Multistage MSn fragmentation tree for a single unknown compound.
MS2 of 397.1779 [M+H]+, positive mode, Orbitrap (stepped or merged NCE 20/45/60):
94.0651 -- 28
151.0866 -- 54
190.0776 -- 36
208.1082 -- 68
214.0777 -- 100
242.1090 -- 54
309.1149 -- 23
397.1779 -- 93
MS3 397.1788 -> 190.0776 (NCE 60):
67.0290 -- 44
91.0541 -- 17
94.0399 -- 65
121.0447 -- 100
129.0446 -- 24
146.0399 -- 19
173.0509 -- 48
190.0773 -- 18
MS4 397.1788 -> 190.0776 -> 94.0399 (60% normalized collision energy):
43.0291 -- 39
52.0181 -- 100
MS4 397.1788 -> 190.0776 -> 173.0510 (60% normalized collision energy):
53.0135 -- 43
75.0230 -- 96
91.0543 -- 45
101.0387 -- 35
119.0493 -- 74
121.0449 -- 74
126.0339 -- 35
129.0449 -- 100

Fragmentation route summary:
C20H22FN6O2+ -(C10H13N3O2)-> C10H9FN3+ -(C6H5F)-> C4H4N3+
C20H22FN6O2+ -(C10H13N3O2)-> C10H9FN3+ -(H3N)-> C10H6FN2+
Candidate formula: C20H21FN6O2
In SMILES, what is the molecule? Cn1c(N2CCC(Nc3nccc(-c4ccccc4F)n3)C2)cc(=O)n(C)c1=O
